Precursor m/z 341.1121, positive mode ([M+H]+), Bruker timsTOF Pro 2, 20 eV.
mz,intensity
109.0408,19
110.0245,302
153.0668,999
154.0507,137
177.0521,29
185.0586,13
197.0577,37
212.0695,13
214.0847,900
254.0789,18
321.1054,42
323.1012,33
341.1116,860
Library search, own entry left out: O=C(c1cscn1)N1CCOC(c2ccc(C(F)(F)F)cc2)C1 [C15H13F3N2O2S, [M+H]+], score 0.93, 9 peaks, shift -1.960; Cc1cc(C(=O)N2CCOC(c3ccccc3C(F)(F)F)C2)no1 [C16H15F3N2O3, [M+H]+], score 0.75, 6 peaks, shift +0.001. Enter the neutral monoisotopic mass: 340.1035. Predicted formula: C16H15F3N2O3. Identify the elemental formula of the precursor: C16H16F3N2O3+. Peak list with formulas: 323.1012 C16H14F3N2O2+, 321.1054 C16H15F2N2O3+, 214.0847 C11H11F3N+, 197.0577 C11H8F3+, 154.0507 C7H8NO3+. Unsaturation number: 9. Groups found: amide; benzene ring; morpholine; trifluoromethyl. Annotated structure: Cc1ocnc1C(=O)N1CCOC(c2ccc(C(F)(F)F)cc2)C1.
